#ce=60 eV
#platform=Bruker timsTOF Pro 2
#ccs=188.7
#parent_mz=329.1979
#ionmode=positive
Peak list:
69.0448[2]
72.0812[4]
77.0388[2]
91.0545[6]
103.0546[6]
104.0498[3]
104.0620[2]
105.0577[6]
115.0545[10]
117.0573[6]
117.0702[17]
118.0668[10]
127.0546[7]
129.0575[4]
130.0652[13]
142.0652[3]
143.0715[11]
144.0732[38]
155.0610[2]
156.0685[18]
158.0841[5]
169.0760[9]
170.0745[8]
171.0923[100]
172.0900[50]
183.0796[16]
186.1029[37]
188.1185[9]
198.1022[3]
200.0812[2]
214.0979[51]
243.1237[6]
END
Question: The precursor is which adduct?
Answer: [M+H]+
Question: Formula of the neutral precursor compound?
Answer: C18H24N4O2
Question: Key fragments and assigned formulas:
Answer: 214.0979 C12H12N3O+, 186.1029 C11H12N3+, 171.0923 C11H11N2+
Question: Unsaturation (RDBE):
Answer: 9
Question: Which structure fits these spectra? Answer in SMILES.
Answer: CC(=O)NC(C(=O)NC(C)c1ccc(-n2ccnc2)cc1)C(C)C
